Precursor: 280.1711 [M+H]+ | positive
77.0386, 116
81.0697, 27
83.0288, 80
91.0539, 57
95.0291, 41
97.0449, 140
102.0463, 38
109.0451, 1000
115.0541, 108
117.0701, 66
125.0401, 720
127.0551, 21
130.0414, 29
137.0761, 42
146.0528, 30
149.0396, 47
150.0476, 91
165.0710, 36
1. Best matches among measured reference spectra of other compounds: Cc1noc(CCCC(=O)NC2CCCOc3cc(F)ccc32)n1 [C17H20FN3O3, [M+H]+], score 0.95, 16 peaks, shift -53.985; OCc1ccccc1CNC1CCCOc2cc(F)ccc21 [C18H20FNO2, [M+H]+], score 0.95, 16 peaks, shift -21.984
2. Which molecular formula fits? C16H22FNO2
3. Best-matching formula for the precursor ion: C16H23FNO2+
4. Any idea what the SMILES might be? OC1CCCC1CNC1CCCOc2cc(F)ccc21
5. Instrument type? Bruker timsTOF Pro 2
6. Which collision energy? 60 eV
7. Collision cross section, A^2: 164.3
